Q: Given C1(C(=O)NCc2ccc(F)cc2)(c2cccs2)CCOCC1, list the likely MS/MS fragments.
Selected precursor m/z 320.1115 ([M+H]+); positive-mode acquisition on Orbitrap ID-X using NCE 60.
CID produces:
97.0102=0.23 [C5H5S+]|109.0102=0.57 [C6H5S+]|109.0443=1.00 [C7H6F+]|111.0259=0.14 [C6H7S+]|123.0259=0.23 [C7H7S+]|137.0415=0.56 [C8H9S+]|167.0521=0.13 [C9H11OS+]
